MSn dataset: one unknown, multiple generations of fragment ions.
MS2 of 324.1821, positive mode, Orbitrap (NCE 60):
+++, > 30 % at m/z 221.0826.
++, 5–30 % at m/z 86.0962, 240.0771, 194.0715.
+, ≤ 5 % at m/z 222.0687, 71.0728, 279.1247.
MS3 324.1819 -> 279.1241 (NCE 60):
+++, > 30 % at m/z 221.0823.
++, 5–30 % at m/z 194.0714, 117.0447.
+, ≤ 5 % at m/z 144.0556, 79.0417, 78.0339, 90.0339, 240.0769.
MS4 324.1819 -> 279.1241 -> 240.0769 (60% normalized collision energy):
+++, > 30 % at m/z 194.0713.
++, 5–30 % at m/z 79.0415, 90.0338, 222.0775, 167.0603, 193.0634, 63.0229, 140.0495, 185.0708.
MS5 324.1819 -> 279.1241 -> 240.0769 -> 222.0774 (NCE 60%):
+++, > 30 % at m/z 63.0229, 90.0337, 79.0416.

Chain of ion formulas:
C18H22N5O+ -(C2H7N)-> C16H15N4O+
- Which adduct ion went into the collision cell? [M+H]+
- Predicted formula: C18H21N5O
- Canonical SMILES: CC(CN(C)C)NC(=O)c1cccc2[nH]c(-c3ccncc3)nc12
